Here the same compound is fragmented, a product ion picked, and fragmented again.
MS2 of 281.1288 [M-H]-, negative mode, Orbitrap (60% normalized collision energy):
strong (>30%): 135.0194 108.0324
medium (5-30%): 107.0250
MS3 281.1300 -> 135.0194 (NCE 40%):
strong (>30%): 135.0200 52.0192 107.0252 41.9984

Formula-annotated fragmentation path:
C17H17N2O2- -(C11H14)-> C6H3N2O2-
{"formula": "C17H18N2O2", "smiles": "COc1ccc(NC(=O)C(c2ccccc2)C2CC2)cn1"}
